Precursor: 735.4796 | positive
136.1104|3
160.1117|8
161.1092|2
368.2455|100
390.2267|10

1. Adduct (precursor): [2M+H]+
2. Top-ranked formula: C21H29N5O
3. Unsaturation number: 10
4. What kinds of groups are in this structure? lactam; tertiary amine; benzene ring; piperidine
5. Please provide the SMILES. CCc1nc(C2CCN(C3CCCN(c4ccc(C)cc4)C3=O)CC2)n[nH]1
6. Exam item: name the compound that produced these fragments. 4-(5-ethyl-1H-1,2,4-triazol-3-yl)-1'-(4-methylphenyl)-[1,3'-bipiperidin]-2'-one
7. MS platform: Bruker timsTOF Pro 2
8. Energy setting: stepped 20/40/60 eV
9. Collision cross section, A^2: 269.2
